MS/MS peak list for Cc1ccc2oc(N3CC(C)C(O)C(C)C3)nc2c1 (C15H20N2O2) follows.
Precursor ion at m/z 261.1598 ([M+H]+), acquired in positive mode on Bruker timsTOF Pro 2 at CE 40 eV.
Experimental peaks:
mass	norm. int.
67.0545	35
77.0388	37
91.0545	67
95.0858	51
107.0493	100
134.0601	82
147.0650	130
149.0713	184
159.0555	63
160.0765	47
161.0718	999
174.0921	51
184.0768	38
187.0865	77
199.0874	36
201.1031	743
213.1031	41
243.1501	172
261.1592	61
